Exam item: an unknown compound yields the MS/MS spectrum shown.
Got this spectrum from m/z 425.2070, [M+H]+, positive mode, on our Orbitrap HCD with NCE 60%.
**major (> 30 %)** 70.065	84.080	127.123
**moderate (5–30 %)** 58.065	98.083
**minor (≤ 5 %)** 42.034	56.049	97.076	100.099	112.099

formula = C24H28N2O5
groups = methoxy, tertiary amine, benzene ring, piperazine
smiles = COc1ccc(-c2coc3cc(OCCN4CCN(C)CC4)ccc3c2=O)cc1OC
name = 3-(3,4-dimethoxyphenyl)-7-(2-(4-methylpiperazin-1-yl)ethoxy)-4H-chromen-4-one
